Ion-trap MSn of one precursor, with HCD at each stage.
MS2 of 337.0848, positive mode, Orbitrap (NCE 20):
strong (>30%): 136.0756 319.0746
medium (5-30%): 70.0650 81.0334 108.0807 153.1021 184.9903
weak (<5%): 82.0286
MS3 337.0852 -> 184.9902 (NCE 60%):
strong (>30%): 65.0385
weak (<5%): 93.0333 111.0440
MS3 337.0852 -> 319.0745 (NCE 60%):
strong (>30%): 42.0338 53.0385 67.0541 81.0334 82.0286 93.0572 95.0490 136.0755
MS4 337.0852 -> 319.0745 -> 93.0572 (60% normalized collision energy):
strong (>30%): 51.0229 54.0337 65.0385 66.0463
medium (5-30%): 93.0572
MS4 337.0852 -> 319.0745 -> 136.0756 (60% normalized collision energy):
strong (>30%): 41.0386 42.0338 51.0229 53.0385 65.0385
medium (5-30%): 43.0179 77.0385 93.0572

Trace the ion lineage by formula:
C15H17N2O5S+ -(C8H12N2O)-> C7H5O4S+
C15H17N2O5S+ -(H2O)-> C15H15N2O4S+ -(C9H8NO4S)-> C6H7N+
C15H17N2O5S+ -(H2O)-> C15H15N2O4S+ -(C7H5NO3S)-> C8H10NO+
1. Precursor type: [M+H]+
2. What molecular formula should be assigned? C15H16N2O5S
3. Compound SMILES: Cc1cc(C2CCCN2S(=O)(=O)c2ccccc2C(=O)O)on1
